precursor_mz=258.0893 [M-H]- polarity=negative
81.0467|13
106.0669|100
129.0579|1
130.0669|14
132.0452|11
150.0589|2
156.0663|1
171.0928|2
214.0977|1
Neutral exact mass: 259.0957
What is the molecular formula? C13H13N3O3
What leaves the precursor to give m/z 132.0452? C5H6N2O2
Inferred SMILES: Cc1cc(C(=O)Nc2ccc(C(=O)O)c(C)c2)n[nH]1
What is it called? 2-methyl-4-(5-methyl-1H-pyrazole-3-amido)benzoic acid
Instrument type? Bruker timsTOF Pro 2
Collision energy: 40 eV
CCS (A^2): 160.9
